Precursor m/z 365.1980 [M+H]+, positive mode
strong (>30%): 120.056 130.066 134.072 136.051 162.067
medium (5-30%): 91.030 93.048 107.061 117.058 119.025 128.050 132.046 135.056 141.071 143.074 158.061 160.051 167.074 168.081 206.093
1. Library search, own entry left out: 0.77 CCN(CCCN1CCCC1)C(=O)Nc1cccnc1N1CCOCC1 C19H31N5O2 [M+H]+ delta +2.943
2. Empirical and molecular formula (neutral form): C21H24N4O2
3. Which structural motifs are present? urea, benzene ring, pyridine, morpholine
4. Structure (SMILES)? O=C(Nc1cccnc1N1CCOCC1)N1CC2(CCC2)c2ccccc21
5. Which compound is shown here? N-[2-(morpholin-4-yl)pyridin-3-yl]-1',2'-dihydrospiro[cyclobutane-1,3'-indole]-1'-carboxamide
6. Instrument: Bruker timsTOF Pro 2
7. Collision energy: 60 eV
8. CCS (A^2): 190.1
